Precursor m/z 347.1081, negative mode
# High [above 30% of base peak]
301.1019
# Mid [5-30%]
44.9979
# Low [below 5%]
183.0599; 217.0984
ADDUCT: [M+HCOO]-
CANDIDATE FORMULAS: C8H20ClFN6OS (+2.4 ppm), C10H17F3N2O5 (+3.1 ppm), C16H18N2O2S (+3.3 ppm); 22 CHNOPSFCl formulas within 5 ppm
FORMULA: C16H18N2O2S
SMILES: O=C(Cc1ccccc1)NCCCNC(=O)c1cccs1
INSTRUMENT: Orbitrap ID-X
COLLISION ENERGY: NCE 15%
